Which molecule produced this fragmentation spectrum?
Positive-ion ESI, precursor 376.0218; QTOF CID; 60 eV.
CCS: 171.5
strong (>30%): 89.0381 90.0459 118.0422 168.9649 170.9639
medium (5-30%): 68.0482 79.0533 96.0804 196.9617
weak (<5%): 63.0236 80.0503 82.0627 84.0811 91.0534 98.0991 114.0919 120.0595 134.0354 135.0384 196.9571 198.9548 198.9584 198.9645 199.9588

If [M+H]+ is correct, the neutral compound is 376.0218 - 1.0073 = 375.0145 Da.
Allowing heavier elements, C14H18BrNO4S fits at +1.4 ppm (RDBE 6).
Fragment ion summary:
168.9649 C7H6Br+, loss of C7H13NO4S
118.0422 C8H6O+, loss of C6H13BrNO3S
96.0804 C6H10N+, loss of C8H9BrO4S
90.0459 C7H6+, loss of C7H13BrNO4S
89.0381 C7H5+, loss of C7H14BrNO4S
79.0533 C6H7+, loss of C8H12BrNO4S
68.0482 C4H6N+, loss of C10H13BrO4S
63.0236 C5H3+, loss of C9H16BrNO4S
Bond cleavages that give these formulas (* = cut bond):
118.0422 *c1cc(*)c2c(c1)CCO2
96.0804 *CC1CN(*)CC1C
Confirmed: CC1CN(S(=O)(=O)c2cc(Br)cc3c2OCC3)CC1CO (C14H18BrNO4S).
